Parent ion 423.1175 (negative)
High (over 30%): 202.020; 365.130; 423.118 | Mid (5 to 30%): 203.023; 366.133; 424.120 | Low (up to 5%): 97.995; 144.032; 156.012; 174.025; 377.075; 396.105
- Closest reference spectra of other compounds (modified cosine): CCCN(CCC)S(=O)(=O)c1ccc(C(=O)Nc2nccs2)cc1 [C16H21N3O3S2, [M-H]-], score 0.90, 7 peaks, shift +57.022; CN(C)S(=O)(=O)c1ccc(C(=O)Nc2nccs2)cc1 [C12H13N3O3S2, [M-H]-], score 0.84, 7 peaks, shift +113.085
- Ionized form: [M-H]-
- Molecular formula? C18H24N4O4S2
- formula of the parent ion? C18H23N4O4S2-
- Major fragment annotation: 97.995 C3H2N2S-
- State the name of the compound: 4-{[4-(1-hydroxybutan-2-yl)piperazin-1-yl]sulfonyl}-N-(1,3-thiazol-2-yl)benzamide
- SMILES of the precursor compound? CCC(CO)N1CCN(S(=O)(=O)c2ccc(C(=O)Nc3nccs3)cc2)CC1
- MS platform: Bruker timsTOF Pro 2
- Energy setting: 40 eV
- CCS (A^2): 193.2
